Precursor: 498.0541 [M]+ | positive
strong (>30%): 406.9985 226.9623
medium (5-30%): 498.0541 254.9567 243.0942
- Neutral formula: C24H21ClN3OS3+
- Fragmentation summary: 406.9985 C17H14ClN3OS3+
- Functional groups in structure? aniline nitrogen, thioether, benzene ring, thiazole, aryl chloride
- Report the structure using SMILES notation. c1(=C2Sc3cc(Cl)ccc3N2C)sc(=Cc2scc[n+]2Cc2ccccc2)n(CC)c1=O
- Which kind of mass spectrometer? Orbitrap ID-X
- Collision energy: 30% (normalized)
